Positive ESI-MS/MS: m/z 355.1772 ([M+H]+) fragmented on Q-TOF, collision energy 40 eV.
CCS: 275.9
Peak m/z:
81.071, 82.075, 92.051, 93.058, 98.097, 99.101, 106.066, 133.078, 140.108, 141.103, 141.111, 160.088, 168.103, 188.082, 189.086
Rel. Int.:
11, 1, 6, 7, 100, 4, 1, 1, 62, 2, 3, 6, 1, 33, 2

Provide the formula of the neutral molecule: C19H22N4O3. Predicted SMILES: CC(=O)NC(C(=O)Nc1ccc(Oc2cnccn2)cc1)C1CCCC1.
